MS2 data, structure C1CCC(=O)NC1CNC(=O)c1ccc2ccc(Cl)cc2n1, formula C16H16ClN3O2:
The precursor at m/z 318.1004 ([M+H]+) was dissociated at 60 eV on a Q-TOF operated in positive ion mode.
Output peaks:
strong (>30%): 162.011
medium (5-30%): 126.035 127.042
weak (<5%): 84.082 99.024 135.000 154.041 180.021 189.022 242.049
